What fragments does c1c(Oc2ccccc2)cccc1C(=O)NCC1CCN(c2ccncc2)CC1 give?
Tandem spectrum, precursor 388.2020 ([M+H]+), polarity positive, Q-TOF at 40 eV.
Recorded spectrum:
  pic 197.0600 / 100
  pic 388.2024 / 92
  pic 141.0702 / 11
  pic 169.0652 / 11
  pic 175.1232 / 9
  pic 108.0684 / 2
Collision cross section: 193.2
